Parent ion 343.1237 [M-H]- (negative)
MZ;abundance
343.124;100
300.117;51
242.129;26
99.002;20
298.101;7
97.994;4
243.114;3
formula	C17H20N4O2S
fragments	300.117 C16H18N3OS-; 298.101 C16H16N3OS-; 243.114 C14H15N2O2-; 242.129 C14H16N3O-; 99.002 C3H3N2S-; 97.994 C3H2N2S-
smiles	NC(=O)C(c1ccccc1)N1CCC(C(=O)Nc2nccs2)CC1
instrument	Bruker timsTOF Pro 2
collision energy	stepped 20/40/60 eV
ccs	201.7
